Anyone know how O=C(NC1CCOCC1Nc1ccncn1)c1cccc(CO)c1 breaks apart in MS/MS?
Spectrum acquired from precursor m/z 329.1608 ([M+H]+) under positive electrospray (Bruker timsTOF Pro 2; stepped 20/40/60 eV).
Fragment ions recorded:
83.050|6 [C5H7O+]; 89.039|33 [C7H5+]; 96.056|16 [C4H6N3+]; 107.050|7 [C7H7O+]; 108.056|11 [C5H6N3+]; 119.049|4 [C8H7O+]; 122.072|5 [C6H8N3+]; 135.044|48 [C8H7O2+]; 150.066|5 [C7H8N3O+]; 178.098|20 [C9H12N3O+]; 311.151|22 [C17H19N4O2+]; 329.161|100 [C17H21N4O3+].
Collision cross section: 180.6
